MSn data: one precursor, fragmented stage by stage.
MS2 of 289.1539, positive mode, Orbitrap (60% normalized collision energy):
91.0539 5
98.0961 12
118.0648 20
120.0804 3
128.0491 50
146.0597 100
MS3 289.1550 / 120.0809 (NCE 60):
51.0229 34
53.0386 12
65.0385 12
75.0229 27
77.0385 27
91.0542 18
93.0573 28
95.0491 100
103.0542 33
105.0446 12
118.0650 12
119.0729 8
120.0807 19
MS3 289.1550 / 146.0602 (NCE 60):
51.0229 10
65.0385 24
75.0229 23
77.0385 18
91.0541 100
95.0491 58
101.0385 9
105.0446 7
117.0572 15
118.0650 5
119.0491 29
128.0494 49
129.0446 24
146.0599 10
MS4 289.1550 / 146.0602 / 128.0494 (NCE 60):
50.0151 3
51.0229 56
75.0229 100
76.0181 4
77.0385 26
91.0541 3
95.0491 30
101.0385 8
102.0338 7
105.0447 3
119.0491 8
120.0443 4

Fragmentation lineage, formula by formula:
C16H21N2O3+, minus C8H11NO3 gives C8H10N+
C16H21N2O3+, minus C7H13NO2 gives C9H8NO+, minus H2O gives C9H6N+
What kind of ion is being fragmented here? [M+H]+. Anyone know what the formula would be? C16H20N2O3. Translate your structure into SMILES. O=C(NC1(C(=O)O)CCCCC1)N1CCc2ccccc21.
